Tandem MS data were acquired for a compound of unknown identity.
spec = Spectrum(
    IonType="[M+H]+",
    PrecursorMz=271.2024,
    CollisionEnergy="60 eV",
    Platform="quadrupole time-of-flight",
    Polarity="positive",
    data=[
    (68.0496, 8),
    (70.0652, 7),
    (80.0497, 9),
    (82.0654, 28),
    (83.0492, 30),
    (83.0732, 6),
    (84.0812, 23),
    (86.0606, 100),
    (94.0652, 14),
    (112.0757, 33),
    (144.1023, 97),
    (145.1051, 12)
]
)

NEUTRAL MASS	270.1943
PRECURSOR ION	C14H27N2O3+
FRAGMENTS	144.1023 C7H14NO2+; 112.0757 C6H10NO+; 86.0606 C4H8NO+; 83.0492 C5H7O+; 82.0654 C5H8N+
DIAGNOSTIC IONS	84.0812 = tetrahydropyridinium (piperidine type); 70.0652 = pyrrolinium (proline/pyrrolidine immonium)
FORMULA	C14H26N2O3
RDBE	3
GROUPS	amide, alcohol, methoxy, tertiary amine, piperidine, pyrrolidine
SMILES	COC1CC(CO)N(CC(=O)N2CCCCC2C)C1
NAME	2-[(2S,4R)-2-(hydroxymethyl)-4-methoxypyrrolidin-1-yl]-1-(2-methylpiperidin-1-yl)ethan-1-one
